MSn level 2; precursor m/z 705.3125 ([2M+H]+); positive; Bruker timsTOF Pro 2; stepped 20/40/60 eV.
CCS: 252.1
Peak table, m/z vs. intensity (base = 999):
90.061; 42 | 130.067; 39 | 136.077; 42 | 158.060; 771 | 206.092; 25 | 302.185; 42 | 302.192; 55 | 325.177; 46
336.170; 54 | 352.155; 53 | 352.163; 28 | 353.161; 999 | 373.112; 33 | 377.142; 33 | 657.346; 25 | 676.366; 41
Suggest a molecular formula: C19H20N4O3
Any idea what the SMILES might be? Cc1nnc(C23COCC2CN(C(=O)c2cc4ccccc4n2C)C3)o1
